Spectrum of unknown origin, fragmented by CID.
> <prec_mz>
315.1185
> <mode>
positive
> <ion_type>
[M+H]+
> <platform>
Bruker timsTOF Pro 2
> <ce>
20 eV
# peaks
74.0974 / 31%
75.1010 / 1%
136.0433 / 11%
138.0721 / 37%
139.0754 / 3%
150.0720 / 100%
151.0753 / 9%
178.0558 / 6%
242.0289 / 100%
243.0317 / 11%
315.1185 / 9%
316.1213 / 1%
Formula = C14H19FN2O3S
Groups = amide; sulfonamide; benzene ring; aryl fluoride
Smiles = CCN(CC)S(=O)(=O)CC(=O)N1CCc2cccc(F)c21
